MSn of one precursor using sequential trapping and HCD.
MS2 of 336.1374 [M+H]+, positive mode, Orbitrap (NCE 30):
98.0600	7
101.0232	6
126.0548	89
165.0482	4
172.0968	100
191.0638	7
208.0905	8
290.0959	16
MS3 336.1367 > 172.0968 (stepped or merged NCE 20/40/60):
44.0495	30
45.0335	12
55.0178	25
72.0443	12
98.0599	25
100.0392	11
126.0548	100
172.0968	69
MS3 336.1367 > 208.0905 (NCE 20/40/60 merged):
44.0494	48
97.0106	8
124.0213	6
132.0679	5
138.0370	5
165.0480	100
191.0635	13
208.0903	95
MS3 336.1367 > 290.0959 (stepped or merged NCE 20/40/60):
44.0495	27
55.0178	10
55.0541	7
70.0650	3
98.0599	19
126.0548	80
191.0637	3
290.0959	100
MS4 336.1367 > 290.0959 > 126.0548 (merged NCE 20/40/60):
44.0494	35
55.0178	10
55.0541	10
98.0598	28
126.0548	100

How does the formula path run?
C16H22N3O3S+ -(C8H8N2S)-> C8H14NO3+
C16H22N3O3S+ -(C6H8O3)-> C10H14N3S+
C16H22N3O3S+ -(C2H6O)-> C14H16N3O2S+ -(C8H8N2S)-> C6H8NO2+
{"formula": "C16H21N3O3S", "smiles": "c1ccc(-c2cc(C)n(CCNC(=O)CCC(=O)OCC)n2)s1"}
